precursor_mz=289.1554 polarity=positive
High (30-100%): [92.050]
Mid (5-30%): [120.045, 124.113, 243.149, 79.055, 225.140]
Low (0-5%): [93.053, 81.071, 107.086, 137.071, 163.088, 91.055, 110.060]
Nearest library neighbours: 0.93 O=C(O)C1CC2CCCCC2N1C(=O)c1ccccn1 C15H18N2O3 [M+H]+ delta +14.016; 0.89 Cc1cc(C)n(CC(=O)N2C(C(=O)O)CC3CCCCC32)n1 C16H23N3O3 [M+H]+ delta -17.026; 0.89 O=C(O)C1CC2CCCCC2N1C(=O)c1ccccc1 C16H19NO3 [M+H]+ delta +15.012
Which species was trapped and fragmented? [M+H]+
Which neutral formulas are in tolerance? C16H20N2O3 (+2.5 ppm), C14H22F2N2S (+3.3 ppm), C15H25ClO3 (-3.8 ppm); 20 CHNOPSFCl formulas within 10 ppm
What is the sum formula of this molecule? C16H20N2O3
Interpreted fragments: 124.113 C8H14N+; 120.045 C7H6NO+; 92.050 C6H6N+
Anyone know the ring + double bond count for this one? 8
Structure, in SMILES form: Cc1cccc(C(=O)N2C(C(=O)O)CC3CCCCC32)n1
Compound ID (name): 1-(6-methylpyridine-2-carbonyl)-octahydro-1H-indole-2-carboxylic acid
Instrument: Bruker timsTOF Pro 2
Which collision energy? 40 eV
Collision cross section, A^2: 165.7
